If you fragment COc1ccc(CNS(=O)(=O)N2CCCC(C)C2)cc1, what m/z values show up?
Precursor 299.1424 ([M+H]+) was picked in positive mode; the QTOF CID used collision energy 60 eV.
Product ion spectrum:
* 77.0397 -> 21 C6H5+;
* 78.0473 -> 18 C6H6+;
* 91.0553 -> 21 C7H7+;
* 106.0422 -> 5 C7H6O+;
* 121.0655 -> 100 C8H9O+
CCS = 159.4
